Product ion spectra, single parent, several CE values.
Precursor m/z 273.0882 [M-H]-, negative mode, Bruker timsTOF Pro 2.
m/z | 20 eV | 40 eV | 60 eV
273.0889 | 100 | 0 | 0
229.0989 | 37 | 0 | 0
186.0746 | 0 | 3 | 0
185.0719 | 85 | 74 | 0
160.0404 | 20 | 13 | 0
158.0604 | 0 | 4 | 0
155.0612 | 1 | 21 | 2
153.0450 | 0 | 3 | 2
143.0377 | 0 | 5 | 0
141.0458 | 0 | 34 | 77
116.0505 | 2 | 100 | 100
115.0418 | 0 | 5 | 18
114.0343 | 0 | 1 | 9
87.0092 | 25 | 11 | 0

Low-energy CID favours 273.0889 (C14H13N2O4-), whereas high-energy CID favours 116.0505 (C8H6N-).
Question: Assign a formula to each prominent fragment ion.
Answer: 229.0989 C13H13N2O2-; 185.0719 C11H9N2O-; 155.0612 C10H7N2-; 141.0458 C9H5N2-; 116.0505 C8H6N-; 115.0418 C5H7O3-; 87.0092 C3H3O3-
Question: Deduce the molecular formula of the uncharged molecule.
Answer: C14H14N2O4
Question: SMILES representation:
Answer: O=C(O)C1CN(C(=O)c2cccc3cc[nH]c23)CCO1
